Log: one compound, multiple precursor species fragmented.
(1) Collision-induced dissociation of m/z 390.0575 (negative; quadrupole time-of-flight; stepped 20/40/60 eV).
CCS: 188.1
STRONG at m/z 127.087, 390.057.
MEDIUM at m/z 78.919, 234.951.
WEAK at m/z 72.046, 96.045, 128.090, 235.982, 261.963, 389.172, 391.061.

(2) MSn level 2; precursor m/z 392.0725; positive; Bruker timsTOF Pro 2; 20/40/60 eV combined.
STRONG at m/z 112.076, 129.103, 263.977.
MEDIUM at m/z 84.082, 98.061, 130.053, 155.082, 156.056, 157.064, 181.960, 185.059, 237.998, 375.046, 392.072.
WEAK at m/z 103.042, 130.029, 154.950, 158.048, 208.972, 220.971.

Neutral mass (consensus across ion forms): 391.0648 from 390.0575 as [M-H]-; 391.0652 from 392.0725 as [M+H]+
Question: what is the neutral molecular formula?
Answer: C16H18BrN5O2
Question: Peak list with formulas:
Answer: from the [M-H]- precursor, 127.087 C6H11N2O-; 78.919 Br-
Question: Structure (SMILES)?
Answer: CN(C(=O)Nc1cnn(-c2ccccc2Br)c1)C1CC(C(N)=O)C1
Question: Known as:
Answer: (1s,3s)-3-({[1-(2-bromophenyl)-1H-pyrazol-4-yl]carbamoyl}(methyl)amino)cyclobutane-1-carboxamide
